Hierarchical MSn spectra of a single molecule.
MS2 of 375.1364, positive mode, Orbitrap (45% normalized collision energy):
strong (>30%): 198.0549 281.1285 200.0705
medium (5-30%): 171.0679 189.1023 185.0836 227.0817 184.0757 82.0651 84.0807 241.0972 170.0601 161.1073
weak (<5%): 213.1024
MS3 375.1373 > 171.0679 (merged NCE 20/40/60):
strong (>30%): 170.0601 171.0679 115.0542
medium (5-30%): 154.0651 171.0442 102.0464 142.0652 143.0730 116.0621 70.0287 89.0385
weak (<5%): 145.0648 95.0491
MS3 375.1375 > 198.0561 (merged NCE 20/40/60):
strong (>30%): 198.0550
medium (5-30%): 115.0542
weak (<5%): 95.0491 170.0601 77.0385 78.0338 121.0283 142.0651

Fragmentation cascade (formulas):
C19H23N2O4S+ -(C7H15NO2S)-> C12H8NO2+
1. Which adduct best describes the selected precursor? [M+H]+
2. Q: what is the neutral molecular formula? C19H22N2O4S
3. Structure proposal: CCS(=O)(=O)C1CCN(C(=O)c2cnccc2Oc2ccccc2)CC1
